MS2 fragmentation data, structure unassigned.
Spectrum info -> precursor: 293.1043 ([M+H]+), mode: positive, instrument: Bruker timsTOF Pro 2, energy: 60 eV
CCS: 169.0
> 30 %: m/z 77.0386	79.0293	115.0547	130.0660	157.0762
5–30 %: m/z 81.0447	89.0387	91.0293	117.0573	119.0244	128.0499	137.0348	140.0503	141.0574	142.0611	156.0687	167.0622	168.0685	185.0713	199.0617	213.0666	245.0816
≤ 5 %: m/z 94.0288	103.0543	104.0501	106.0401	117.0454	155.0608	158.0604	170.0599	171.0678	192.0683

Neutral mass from [M+H]+: 293.1043 - 1.0073 = 292.0970 Da.
Elemental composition C16H12N4O2 (+3.4 ppm, RDBE 13), picked from 42 formulas within 10 ppm.
My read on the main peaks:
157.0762 C10H9N2+, loss of C6H4N2O2
140.0503 C10H6N+, loss of C6H7N3O2
137.0348 C6H5N2O2+, loss of C10H8N2
79.0293 C4H3N2+, loss of C12H10N2O2
77.0386 C6H5+, loss of C10H8N4O2; phenyl
Annotation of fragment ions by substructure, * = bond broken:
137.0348 *Oc1ncccc1NC(*)=O
79.0293 *c1cnccn1
77.0386 *c1ccccc1
Identified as O=C(Nc1cccnc1Oc1ccccc1)c1cnccn1 (molecular formula C16H12N4O2).
